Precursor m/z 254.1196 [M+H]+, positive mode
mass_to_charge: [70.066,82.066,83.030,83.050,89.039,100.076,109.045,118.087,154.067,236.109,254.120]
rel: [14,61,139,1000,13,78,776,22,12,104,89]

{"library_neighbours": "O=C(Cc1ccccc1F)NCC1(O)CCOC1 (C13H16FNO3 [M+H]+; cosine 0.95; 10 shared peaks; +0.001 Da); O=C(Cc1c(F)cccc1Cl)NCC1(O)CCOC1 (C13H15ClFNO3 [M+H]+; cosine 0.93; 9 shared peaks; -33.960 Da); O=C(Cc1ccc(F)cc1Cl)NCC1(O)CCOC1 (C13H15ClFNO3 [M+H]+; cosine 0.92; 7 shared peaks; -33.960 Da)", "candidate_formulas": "C10H17F2NO4 (-1.0 ppm), C8H20ClN5S (-1.9 ppm), C13H16FNO3 (+3.6 ppm), C11H18F3NS (+4.4 ppm), C9H15N7S (+5.4 ppm); 15 CHNOPSFCl formulas within 10 ppm", "formula": "C13H16FNO3", "neutral_losses": "H2O (water) to 236.109", "groups": "amide; alcohol; benzene ring; aryl fluoride", "name": "2-(3-fluorophenyl)-N-[(3-hydroxyoxolan-3-yl)methyl]acetamide", "smiles": "O=C(Cc1cccc(F)c1)NCC1(O)CCOC1", "instrument": "Bruker timsTOF Pro 2", "collision_energy": "20/40/60 eV combined", "ccs": "157.6"}
